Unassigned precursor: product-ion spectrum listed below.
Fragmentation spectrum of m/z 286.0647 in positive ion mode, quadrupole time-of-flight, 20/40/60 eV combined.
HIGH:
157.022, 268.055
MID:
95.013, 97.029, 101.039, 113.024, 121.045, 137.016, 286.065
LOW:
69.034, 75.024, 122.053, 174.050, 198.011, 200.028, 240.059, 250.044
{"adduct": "[M+H]+", "neutral_mass": "285.0568", "precursor_ion": "C13H14ClFNO3+", "fragments": "268.055 C13H12ClFNO2+; 157.022 C8H7ClF+; 113.024 C5H5O3+", "neutral_losses": "H2O (water) to 268.055", "formula": "C13H13ClFNO3", "rdbe": "7", "groups": "carboxylic acid; amide; benzene ring; aryl fluoride; aryl chloride", "smiles": "O=C(O)C1(C(=O)NCCc2c(F)cccc2Cl)CC1"}
